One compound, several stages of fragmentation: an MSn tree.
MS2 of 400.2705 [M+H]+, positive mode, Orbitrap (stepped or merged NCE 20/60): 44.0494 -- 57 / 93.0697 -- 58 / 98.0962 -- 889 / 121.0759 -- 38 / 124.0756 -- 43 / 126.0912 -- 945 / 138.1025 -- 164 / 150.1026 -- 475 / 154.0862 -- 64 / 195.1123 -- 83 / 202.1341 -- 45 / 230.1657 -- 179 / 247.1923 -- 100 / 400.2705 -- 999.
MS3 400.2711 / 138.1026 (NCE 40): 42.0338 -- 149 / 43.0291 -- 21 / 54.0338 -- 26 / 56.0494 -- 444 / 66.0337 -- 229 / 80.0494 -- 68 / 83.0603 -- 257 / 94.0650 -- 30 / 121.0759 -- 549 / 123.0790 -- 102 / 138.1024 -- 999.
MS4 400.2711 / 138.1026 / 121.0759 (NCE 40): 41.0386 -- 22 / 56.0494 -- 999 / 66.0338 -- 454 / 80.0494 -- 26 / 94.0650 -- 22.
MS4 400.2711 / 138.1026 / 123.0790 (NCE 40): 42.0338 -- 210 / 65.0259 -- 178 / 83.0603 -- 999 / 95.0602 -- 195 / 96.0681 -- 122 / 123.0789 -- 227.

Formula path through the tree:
C22H34N5O2+, minus C15H22N2O2 gives C7H12N3+, minus H3N gives C7H9N2+
C22H34N5O2+, minus C15H22N2O2 gives C7H12N3+, minus CH3 gives C6H9N3+
FORMULA: C22H33N5O2
SMILES: CCc1nc(C)cc(N2CCC3(NC(=O)CN4CCCCCC4=O)CCCC23)n1
